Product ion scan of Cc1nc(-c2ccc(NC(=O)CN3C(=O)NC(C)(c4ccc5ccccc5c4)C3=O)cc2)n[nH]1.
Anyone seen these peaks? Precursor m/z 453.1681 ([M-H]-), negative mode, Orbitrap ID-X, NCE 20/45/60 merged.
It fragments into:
41.9981 (171) "CNO-" / 158.0605 (80) / 170.0480 (123)
173.0828 (219) "C9H9N4-" / 181.0531 (39) / 183.0671 (102) "C10H7N4-"
185.0716 (49) / 196.0767 (113) "C13H10NO-" / 199.0620 (143) "C10H7N4O-"
213.0778 (253) "C11H9N4O-" / 223.0509 (123) "C13H7N2O2-" / 228.0892 (54) "C11H10N5O-"
230.1044 (90) "C11H12N5O-" / 238.0749 (47) / 239.0823 (65) "C14H11N2O2-"
256.0838 (773) "C12H10N5O2-" / 264.0543 (36) / 438.1458 (75) "C24H18N6O3-"
453.1685 (1000) "C25H21N6O3-"
